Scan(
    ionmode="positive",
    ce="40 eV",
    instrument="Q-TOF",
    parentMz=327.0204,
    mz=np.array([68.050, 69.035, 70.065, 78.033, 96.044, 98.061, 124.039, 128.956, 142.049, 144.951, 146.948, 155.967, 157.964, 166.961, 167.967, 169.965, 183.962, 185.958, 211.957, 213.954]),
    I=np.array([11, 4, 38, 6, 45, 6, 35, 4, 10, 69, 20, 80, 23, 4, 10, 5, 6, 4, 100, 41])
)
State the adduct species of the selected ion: [M+H]+. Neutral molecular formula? C13H11ClN2O4S. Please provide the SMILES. O=C(O)C1CCN(C(=O)c2cc(-c3ccc(Cl)s3)on2)C1.
